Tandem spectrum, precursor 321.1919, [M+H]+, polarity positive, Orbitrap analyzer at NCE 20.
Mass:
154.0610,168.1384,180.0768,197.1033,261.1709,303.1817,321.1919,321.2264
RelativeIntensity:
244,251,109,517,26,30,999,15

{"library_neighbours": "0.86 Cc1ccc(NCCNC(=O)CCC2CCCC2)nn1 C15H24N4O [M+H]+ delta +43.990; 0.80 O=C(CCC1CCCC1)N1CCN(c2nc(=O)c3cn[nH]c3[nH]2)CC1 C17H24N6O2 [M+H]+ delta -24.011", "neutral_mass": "320.1848", "candidate_formulas": "C16H24N4O3 (-0.7 ppm), C11H24F4N4O2 (+3.4 ppm), C15H28O7 (+3.5 ppm); 11 CHNOPSFCl formulas within 5 ppm", "formula": "C16H24N4O3", "smiles": "COC(=O)c1nccc(NCCNC(=O)CC2CCCCC2)n1"}
